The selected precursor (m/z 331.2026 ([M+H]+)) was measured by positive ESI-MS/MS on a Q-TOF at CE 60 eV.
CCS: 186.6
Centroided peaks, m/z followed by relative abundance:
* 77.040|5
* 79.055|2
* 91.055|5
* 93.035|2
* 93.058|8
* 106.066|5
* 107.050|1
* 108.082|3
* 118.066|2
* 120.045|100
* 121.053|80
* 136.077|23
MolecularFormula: C19H26N2O3
In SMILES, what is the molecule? COc1ccccc1N1CC(C(=O)NC2CCC(C)CC2)CC1=O
